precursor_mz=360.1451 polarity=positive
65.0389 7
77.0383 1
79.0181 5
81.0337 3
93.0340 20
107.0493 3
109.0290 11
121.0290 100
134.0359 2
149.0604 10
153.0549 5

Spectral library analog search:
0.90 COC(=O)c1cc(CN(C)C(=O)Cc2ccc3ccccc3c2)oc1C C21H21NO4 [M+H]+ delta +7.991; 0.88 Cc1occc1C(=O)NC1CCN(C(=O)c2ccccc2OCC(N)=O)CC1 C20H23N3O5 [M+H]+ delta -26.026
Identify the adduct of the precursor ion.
[M+H]+
Formulas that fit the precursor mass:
C19H21NO6 (+2.6 ppm), C17H26FNO2S2 (-3.0 ppm), C16H26Cl2F3N (-4.5 ppm), C14H30ClNO3S2 (+6.3 ppm), C17H20F3NO4 (+9.4 ppm); 67 CHNOPSFCl formulas within 10 ppm
What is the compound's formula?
C19H21NO6
Assign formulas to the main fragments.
149.0604 C9H9O2+, 121.0290 C7H5O2+, 109.0290 C6H5O2+, 93.0340 C6H5O+, 65.0389 C5H5+
Elucidated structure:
COC(=O)c1cc(CN(C)C(=O)C2Oc3ccccc3OC2C)oc1C
Which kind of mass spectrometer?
Bruker timsTOF Pro 2
Energy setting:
60 eV
CCS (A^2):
185.4
